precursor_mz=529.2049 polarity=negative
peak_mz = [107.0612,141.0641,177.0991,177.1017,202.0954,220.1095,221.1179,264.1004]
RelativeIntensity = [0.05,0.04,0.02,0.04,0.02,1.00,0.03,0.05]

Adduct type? [2M-H]-. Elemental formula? C12H15N3O4. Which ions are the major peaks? 264.1004 C12H14N3O4-, 220.1095 C11H14N3O2-, 177.1017 C10H13N2O-, 107.0612 C6H7N2-. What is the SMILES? CC(C)C(NC(=O)c1cccc(C(=O)O)n1)C(N)=O. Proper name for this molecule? 6-[(1-carbamoyl-2-methylpropyl)carbamoyl]pyridine-2-carboxylic acid. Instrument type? Bruker timsTOF Pro 2. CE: 40 eV. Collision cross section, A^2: 222.1.
